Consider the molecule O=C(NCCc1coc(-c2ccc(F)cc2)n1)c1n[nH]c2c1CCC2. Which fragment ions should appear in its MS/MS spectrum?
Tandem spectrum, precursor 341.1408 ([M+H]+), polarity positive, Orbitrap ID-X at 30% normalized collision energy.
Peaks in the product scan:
69.0332 64, 122.0398 26, 152.0816 67 C7H10N3O+, 153.0657 122, 162.0712 30 C10H9FN+, 174.0350 139 C10H5FNO+, 178.0662 31 C10H9FNO+, 190.0662 1000 C11H9FNO+
